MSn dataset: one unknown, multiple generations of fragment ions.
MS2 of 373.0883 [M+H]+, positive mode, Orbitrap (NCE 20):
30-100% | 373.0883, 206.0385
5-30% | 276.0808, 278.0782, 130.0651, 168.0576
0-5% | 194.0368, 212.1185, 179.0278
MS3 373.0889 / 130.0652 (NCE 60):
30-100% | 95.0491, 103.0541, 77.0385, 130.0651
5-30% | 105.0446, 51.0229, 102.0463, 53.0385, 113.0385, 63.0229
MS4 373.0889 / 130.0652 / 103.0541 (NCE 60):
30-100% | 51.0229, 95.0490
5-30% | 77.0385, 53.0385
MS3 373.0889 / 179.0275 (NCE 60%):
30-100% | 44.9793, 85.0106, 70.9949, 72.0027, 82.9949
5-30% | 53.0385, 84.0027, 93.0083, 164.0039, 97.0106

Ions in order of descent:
C18H18ClN4OS+, minus C9H10ClN3OS gives C9H8N+, minus CHN gives C8H7+
Q: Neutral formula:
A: C18H17ClN4OS
Q: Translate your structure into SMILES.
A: CCc1csc(-n2cc(C(=O)N3CCc4c(Cl)cccc4C3)cn2)n1
